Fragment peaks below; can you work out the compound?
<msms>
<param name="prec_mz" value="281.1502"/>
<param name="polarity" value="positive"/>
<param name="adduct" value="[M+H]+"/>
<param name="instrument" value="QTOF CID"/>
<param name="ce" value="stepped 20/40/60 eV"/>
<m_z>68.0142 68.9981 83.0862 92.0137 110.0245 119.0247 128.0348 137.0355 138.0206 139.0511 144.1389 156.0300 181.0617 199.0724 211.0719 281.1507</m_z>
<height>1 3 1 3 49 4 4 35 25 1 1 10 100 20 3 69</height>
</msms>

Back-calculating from [M+H]+, 281.1502 - 1.0073 yields a neutral mass of 280.1429 Da.
Formula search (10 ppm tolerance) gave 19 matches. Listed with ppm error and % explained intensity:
C14H20N2O4 +2.2 ppm, 90%
C12H22F2N2OS +3.0 ppm, 52%
C9H21ClN6O2 +5.3 ppm, 52%
Formula C14H20N2O4 matches the most product ion signal (+2.2 ppm, 6 rings plus double bonds).
The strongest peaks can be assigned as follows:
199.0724 C8H11N2O4+, loss of C6H10
181.0617 C8H9N2O3+, loss of C6H12O
138.0206 C6H4NO3+, loss of C8H17NO
137.0355 C6H5N2O2+, loss of C8H16O2
119.0247 C6H3N2O+, loss of C8H18O3
110.0245 C5H4NO2+, loss of C9H17NO2
Correct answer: CC(C)CC1COCCN1C(=O)c1cc(O)cc(O)n1 with formula C14H20N2O4
